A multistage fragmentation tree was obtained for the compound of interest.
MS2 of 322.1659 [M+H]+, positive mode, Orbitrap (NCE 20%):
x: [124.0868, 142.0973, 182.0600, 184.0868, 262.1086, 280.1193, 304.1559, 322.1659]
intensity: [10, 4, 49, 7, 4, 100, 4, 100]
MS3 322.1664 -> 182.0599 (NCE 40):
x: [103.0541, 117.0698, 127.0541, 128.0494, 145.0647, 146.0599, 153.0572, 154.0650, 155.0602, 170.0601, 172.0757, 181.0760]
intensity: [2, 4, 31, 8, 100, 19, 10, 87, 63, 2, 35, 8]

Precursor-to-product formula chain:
C18H20N5O+ -(C6H12N4)-> C12H8NO+
Which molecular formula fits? C18H19N5O
Structural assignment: CC(C)n1ncnc1CNC(=O)c1cncc(-c2ccccc2)c1
Compound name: 5-phenyl-N-{[1-(propan-2-yl)-1H-1,2,4-triazol-5-yl]methyl}pyridine-3-carboxamide
